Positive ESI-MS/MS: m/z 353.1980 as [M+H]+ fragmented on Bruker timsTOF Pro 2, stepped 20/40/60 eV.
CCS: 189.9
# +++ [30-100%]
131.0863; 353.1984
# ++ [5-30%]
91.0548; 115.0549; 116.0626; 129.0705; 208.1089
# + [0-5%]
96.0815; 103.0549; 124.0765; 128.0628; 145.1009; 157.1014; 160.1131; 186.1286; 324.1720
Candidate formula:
C20H24N4O2
Q: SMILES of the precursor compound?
Cc1noc(C2CC(=O)N(C3CN(Cc4cccc5c4CCC5)C3)C2)n1
